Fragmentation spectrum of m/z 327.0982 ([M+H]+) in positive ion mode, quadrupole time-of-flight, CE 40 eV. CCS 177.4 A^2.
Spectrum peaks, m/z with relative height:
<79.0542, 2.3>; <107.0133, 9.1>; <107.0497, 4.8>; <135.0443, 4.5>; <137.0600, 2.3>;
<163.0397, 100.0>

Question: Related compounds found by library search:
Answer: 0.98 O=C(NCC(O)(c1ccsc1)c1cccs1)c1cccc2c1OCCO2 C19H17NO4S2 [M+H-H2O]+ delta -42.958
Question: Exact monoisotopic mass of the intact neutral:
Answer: 326.0903
Question: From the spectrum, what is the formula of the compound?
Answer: C17H14N2O5
Question: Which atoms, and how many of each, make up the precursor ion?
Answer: C17H15N2O5+
Question: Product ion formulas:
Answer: 163.0397 C9H7O3+, 135.0443 C8H7O2+, 107.0497 C7H7O+, 107.0133 C6H3O2+
Question: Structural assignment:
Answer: Cn1c(=O)oc2cc(NC(=O)c3cccc4c3OCCO4)ccc21
